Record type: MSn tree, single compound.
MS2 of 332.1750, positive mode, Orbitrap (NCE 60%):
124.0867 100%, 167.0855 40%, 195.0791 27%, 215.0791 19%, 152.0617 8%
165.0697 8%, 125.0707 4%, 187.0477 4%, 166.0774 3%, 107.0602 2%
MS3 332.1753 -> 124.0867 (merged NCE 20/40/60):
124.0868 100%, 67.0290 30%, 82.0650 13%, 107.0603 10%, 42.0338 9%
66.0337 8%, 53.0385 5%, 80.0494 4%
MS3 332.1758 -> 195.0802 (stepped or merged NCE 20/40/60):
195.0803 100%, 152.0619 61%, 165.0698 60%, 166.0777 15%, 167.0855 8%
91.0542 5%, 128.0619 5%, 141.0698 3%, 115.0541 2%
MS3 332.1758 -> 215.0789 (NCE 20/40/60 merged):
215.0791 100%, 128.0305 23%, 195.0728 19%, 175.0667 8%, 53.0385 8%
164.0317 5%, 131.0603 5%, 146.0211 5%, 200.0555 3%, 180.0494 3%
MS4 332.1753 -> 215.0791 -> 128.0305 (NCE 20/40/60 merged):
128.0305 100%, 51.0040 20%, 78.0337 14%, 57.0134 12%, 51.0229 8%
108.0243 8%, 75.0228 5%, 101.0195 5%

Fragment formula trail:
C21H22N3O+ -(C15H12O)-> C6H10N3+
- What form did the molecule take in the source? [M+H]+
- What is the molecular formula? C21H21N3O
- Please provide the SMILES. Cc1cc(C)nc(NC(=O)CC(c2ccccc2)c2ccccc2)n1
